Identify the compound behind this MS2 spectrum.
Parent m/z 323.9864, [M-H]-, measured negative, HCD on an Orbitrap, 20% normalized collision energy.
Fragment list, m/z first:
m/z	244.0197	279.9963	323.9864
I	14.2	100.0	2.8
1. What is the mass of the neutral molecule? 324.9942
2. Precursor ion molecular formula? C11H12Cl2NO4S-
3. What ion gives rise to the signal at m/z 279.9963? C10H12Cl2NO2S-
4. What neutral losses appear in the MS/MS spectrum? CO2 (carbon dioxide) to 279.9963
5. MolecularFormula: C11H13Cl2NO4S
6. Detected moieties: carboxylic acid, sulfonamide, benzene ring, aryl chloride
7. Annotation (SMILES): CC(C)CNS(=O)(=O)c1cc(C(=O)O)c(Cl)cc1Cl
